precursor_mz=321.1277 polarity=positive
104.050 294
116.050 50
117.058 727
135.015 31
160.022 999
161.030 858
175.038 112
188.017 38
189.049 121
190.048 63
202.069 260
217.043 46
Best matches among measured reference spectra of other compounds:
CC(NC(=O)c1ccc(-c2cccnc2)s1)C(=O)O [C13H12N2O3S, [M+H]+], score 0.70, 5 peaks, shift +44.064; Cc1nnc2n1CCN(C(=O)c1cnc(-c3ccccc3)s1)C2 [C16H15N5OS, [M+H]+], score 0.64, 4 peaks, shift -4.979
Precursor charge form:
[M+H]+
Give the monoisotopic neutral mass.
320.1195
Possible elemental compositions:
C16H20N2O3S (+3.0 ppm), C13H19ClF2N4O (-3.5 ppm), C9H20F3N4O3P (-6.5 ppm), C10H20ClF3N4O2 (-7.1 ppm), C16H23ClF2S (+8.5 ppm); 57 CHNOPSFCl formulas within 10 ppm
Based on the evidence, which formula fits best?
C16H20N2O3S
MS2 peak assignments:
161.030 C9H7NS+, 160.022 C9H6NS+, 104.050 C7H6N+
Single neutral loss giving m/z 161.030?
C7H14NO3
What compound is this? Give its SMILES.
CN(CC(C)(CO)CO)C(=O)c1ccc(-c2cccnc2)s1
Which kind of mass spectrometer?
Bruker timsTOF Pro 2
Energy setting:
60 eV
Collision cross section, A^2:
185.9
